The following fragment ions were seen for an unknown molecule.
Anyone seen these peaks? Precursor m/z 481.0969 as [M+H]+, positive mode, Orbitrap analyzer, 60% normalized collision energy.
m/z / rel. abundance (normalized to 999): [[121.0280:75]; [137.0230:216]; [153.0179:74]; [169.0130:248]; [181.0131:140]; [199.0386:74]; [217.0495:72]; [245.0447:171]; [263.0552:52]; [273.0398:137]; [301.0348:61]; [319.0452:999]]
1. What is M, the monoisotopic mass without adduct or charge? 480.0904
2. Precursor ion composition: C21H21O13+
3. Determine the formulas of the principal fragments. 319.0452 C15H11O8+; 301.0348 C15H9O7+; 273.0398 C14H9O6+; 181.0131 C8H5O5+; 153.0179 C7H5O4+
4. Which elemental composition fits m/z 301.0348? C15H9O7+
5. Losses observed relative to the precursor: C6H10O5 (an anhydrohexose) to 319.0452; C6H12O6 (a hexose) to 301.0348
6. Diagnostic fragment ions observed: 153.0179 = flavonoid A-ring RDA ion (1,3A+)
7. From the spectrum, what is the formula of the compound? C21H20O13
8. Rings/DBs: 12
9. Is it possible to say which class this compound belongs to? Flavonoids / Flavonoid glycosides
10. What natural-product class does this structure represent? Shikimates and Phenylpropanoids; Flavonoids
11. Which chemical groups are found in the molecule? phenol, alcohol, glycoside, benzene ring
12. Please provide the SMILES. O=c1c(O)c(-c2ccc(O)c(O)c2)oc2cc(OC3OC(CO)C(O)C(O)C3O)c(O)c(O)c12
13. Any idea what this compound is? Quercetagitrin
14. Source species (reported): Tagetes erecta, Achillea biebersteinii, Tagetes patula and 6 more
